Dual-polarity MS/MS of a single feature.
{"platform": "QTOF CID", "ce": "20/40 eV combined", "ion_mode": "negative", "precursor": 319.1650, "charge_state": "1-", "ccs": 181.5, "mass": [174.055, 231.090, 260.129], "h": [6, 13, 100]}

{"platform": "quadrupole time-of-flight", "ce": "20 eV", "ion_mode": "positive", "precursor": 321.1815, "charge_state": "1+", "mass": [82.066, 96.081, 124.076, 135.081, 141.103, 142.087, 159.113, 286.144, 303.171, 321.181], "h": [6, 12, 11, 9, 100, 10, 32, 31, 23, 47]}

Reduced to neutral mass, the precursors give 320.1723 from 319.1650 as [M-H]-, 320.1742 from 321.1815 as [M+H]+.
What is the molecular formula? C17H24N2O4. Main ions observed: from the [M+H]+ precursor, 303.171 C17H23N2O3+; 286.144 C17H20NO3+; 159.113 C7H15N2O2+; 141.103 C7H13N2O+; 96.081 C6H10N+. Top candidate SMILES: c1cc(CC(=O)N2CCCC(O)(CC(N)=O)C2)ccc1OCC.
